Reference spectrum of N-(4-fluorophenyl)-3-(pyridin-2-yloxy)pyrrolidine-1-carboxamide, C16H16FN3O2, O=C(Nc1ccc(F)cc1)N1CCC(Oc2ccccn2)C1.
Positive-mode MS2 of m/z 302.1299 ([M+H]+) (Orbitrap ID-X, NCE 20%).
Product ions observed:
70.0650(30), 96.0443(8), 148.0757(7), 191.0815(100), 207.0930(41), 302.1305(12)
